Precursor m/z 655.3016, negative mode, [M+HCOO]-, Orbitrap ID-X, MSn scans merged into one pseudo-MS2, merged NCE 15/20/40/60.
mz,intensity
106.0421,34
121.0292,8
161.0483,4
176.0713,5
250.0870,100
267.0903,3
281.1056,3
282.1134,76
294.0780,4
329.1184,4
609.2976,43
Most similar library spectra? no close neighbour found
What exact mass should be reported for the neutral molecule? 610.3043
What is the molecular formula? C37H42N2O6
What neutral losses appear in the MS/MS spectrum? CH2O2 (formic acid from the adduct) to 609.2976
Into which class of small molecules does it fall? Isoquinolines and derivatives / Benzylisoquinolines
Inferred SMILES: COc1cc2c(cc1OC)C(Cc1ccc(O)c(Oc3cc4c(cc3OC)CCN(C)C4Cc3ccc(O)cc3)c1)N(C)CC2
Identity: Liensinine
Most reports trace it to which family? Nelumbonaceae
